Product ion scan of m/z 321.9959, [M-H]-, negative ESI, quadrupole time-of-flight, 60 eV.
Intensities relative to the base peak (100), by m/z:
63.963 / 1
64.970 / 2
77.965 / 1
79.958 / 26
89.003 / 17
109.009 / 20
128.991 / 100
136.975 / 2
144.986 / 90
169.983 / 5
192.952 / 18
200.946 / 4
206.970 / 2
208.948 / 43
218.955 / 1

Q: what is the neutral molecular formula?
C11H11ClFNO5S
In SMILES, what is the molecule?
O=C(O)C1COCCN1S(=O)(=O)c1ccc(F)c(Cl)c1
Title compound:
4-(3-chloro-4-fluorobenzenesulfonyl)morpholine-3-carboxylic acid
